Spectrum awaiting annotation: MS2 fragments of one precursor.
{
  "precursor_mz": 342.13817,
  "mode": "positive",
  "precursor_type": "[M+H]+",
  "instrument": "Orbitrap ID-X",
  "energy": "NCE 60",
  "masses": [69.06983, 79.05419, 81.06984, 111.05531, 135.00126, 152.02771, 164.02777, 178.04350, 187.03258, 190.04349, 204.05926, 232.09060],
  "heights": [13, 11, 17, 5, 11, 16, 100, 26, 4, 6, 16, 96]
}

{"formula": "C17H19N5OS", "smiles": "Cc1ccc(OCC2CCN(c3ncnc4sccc34)CC2)nn1"}
